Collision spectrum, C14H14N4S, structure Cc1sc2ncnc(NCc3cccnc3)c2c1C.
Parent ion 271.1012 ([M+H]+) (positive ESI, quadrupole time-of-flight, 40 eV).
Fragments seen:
- above 30% of base peak: 92.0496
- 5-30%: 179.0512 178.0438 152.0407 119.0609 65.0385
- below 5%: 271.1007 151.0325 137.0173
